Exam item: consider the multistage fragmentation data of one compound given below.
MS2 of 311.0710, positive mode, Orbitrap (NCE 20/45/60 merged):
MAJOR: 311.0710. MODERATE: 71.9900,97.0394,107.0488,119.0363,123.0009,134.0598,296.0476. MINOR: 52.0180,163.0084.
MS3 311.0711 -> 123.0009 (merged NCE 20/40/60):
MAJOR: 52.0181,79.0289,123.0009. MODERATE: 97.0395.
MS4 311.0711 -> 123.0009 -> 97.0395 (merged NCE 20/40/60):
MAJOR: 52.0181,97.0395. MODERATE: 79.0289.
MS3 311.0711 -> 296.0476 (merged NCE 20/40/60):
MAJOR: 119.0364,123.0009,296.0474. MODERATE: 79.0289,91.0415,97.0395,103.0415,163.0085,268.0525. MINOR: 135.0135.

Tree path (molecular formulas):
C14H11N6OS+ -(CH3)-> C13H8N6OS+
Adduct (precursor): [M+H]+. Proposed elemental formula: C14H10N6OS. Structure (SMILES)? COc1ccccc1-c1nnc2sc(-c3cnccn3)nn12.
